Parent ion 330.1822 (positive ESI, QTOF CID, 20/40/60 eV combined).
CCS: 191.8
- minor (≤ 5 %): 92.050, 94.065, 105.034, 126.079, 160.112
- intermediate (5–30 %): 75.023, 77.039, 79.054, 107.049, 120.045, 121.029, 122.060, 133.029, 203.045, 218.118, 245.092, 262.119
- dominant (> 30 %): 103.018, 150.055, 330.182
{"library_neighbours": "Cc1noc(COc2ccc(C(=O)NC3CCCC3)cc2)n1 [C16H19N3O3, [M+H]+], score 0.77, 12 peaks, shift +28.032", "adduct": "[M+H]+", "neutral_mass": "329.1739", "candidate_formulas": "C11H23N9OS (+0.9 ppm), C10H25ClFN7O2 (+2.1 ppm), C18H23N3O3 (+3.0 ppm), C14H27F3NO2P (+5.4 ppm); 34 CHNOPSFCl formulas within 10 ppm", "formula": "C18H23N3O3", "rdbe": "9", "groups": "amide, benzene ring", "smiles": "c1(C(C)C)noc(COc2ccc(C(=O)NC3CCCC3)cc2)n1", "name": "N-cyclopentyl-4-{[3-(propan-2-yl)-1,2,4-oxadiazol-5-yl]methoxy}benzamide"}
